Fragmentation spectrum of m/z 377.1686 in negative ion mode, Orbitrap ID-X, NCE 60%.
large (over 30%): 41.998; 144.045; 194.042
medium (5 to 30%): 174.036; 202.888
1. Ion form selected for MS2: [M-H]-
2. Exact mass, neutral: 378.1755
3. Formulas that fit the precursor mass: C20H24F2N2O3 (+1.0 ppm), C18H26F4N2S (+1.6 ppm), C24H27O2P (+2.7 ppm); 38 CHNOPSFCl formulas within 5 ppm
4. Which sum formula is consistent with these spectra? C20H24F2N2O3
5. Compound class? Quinoline carboxamides
6. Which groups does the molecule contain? amide, alcohol, benzene ring, pyridine
7. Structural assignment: CC(C)(O)C1CCC(NC(=O)c2cnc3cc(OC(F)F)ccc3c2)CC1
8. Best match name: HPGDS inhibitor 2
